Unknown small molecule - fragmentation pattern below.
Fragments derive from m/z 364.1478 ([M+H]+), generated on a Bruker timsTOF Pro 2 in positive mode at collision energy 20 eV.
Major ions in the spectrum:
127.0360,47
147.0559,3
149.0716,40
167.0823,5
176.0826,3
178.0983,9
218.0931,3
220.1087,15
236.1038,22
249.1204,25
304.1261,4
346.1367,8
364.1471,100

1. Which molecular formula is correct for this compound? C18H19F2N3O3
2. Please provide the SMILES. O=C(O)CCN(Cc1ccc(F)c(F)c1)C(=O)c1n[nH]c2c1CCCC2
